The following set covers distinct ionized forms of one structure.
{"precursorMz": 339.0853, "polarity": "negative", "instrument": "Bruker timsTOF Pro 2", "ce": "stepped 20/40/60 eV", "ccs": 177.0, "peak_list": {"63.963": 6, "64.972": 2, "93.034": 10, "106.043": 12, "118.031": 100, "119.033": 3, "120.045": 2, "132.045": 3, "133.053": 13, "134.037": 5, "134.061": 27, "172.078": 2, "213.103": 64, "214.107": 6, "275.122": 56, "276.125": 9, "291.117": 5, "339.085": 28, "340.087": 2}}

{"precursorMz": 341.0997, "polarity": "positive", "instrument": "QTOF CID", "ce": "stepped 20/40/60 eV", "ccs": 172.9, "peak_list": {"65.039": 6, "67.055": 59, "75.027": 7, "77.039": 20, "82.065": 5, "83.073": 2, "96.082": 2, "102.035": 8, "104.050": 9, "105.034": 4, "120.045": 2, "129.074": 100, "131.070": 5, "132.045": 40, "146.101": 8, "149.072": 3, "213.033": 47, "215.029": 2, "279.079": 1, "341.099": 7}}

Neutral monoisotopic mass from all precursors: 340.0926 from 339.0853 as [M-H]-; 340.0924 from 341.0997 as [M+H]+.
So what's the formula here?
C15H20N2O3S2
Major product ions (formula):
from the [M+H]+ precursor, 213.033 C8H9N2O3S+, 132.045 C8H6NO+, 129.074 C7H13S+, 77.039 C6H5+, 67.055 C5H7+
Predicted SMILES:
CCSC1CCC(NS(=O)(=O)Cc2noc3ccccc23)C1
